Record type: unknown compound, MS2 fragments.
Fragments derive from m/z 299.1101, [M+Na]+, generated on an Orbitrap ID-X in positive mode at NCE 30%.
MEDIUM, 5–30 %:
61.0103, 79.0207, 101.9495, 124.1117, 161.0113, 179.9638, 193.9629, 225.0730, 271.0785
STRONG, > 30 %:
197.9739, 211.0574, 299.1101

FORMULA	C12H20O7
SMILES	CCOC(=O)CC(O)(CC(=O)OCC)C(=O)OCC
NAME	Triethyl
